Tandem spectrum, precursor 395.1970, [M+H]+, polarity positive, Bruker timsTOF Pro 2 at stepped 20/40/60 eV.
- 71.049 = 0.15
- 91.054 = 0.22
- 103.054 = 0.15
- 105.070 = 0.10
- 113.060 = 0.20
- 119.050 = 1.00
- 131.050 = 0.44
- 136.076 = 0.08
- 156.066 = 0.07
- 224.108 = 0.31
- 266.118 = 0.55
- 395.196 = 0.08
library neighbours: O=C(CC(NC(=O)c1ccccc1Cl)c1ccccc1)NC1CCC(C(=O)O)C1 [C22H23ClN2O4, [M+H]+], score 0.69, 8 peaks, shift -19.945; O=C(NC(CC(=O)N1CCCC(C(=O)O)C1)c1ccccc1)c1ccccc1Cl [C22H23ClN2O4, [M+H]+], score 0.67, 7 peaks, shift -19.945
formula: C23H26N2O4
groups: carboxylic acid, amide, benzene ring
smiles: Cc1ccc(C(=O)NC(CC(=O)NC2(CC(=O)O)CCC2)c2ccccc2)cc1
